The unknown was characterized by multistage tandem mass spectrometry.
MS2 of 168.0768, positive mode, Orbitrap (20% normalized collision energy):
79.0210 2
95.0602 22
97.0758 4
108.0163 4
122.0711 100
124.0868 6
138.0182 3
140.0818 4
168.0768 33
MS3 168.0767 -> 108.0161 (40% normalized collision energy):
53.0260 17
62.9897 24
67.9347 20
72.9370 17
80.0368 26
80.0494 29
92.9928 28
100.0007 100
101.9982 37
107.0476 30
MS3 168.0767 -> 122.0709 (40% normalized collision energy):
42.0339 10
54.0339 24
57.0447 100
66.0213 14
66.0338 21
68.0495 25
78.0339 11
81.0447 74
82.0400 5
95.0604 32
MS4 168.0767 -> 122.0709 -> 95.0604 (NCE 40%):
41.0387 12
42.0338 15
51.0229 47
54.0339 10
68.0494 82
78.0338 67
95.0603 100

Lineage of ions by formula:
C7H10N3O2+ -(CH2O2)-> C6H8N3+ -(CHN)-> C5H7N2+
1. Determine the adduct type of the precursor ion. [M+H]+
2. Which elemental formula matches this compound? C7H9N3O2
3. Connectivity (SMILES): CNc1nc(C)cc(C(=O)O)n1
4. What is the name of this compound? 6-Methyl-2-(methylamino)pyrimidine-4-carboxylic acid
